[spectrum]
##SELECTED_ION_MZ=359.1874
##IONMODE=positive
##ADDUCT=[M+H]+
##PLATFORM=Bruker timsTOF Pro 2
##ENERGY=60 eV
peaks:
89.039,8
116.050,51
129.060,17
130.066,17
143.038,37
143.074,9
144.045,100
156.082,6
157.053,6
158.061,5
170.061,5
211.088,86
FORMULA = C22H22N4O
SMILES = N#CCCCn1cc(C(=O)N(Cc2ccccn2)C2CC2)c2ccccc21
